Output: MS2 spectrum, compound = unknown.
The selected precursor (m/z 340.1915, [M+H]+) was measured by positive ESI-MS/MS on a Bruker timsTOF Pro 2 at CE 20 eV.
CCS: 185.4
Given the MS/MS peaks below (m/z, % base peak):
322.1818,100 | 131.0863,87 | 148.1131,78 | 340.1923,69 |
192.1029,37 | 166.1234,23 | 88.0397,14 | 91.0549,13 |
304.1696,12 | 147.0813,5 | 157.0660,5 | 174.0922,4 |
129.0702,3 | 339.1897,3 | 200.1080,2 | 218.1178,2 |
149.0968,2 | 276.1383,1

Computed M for [M+H]+: 340.1915 - 1.0073 = 339.1842
Searched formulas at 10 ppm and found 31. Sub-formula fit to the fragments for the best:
C14H25N7OS +0.3 ppm, 83%
C21H25NO3 +2.3 ppm, 95%
C15H26N5O2P +5.3 ppm, 74%
C14H22FN7O2 +6.8 ppm, 70%
C21H25NO3 accounts for the largest share of fragment intensity and is selected (+2.3 ppm, RDBE 10).
Breaking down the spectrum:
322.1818 C21H24NO2+, loss of water (H2O)
192.1029 C11H14NO2+, loss of C10H12O
166.1234 C10H16NO+, loss of C11H10O2
148.1131 C10H14N+, loss of C11H12O3
131.0863 C10H11+, loss of C11H15NO3
Structural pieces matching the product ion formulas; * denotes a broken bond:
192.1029 *C(=O)NC(C)C(O)Cc1ccccc1
166.1234 *NC(C)C(O)Cc1ccccc1
148.1131 *NC(C)C(*)Cc1ccccc1
Candidate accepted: CC(NC(=O)C1(O)CCc2ccccc2C1)C(O)Cc1ccccc1, C21H25NO3.
